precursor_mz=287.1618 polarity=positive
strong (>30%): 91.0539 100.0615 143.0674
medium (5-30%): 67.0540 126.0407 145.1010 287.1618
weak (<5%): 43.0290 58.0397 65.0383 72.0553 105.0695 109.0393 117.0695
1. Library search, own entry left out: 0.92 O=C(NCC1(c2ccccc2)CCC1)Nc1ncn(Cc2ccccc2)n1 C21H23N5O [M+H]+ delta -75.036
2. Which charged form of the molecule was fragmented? [M+H]+
3. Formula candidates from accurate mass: C14H18N6O (+1.1 ppm), C10H23FN2O6 (+1.8 ppm), C14H26N2S2 (+2.7 ppm), C11H19FN6O2 (-2.9 ppm), C12H23N4O2P (-4.7 ppm); 8 CHNOPSFCl formulas within 5 ppm
4. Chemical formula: C14H18N6O
5. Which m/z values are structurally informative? 91.0539 = benzyl/tropylium
6. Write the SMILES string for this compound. Cn1nnc(NC(=O)NCC2CC(c3ccccc3)C2)n1
7. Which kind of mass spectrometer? Orbitrap ID-X
8. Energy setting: stepped or merged NCE 20/30/60
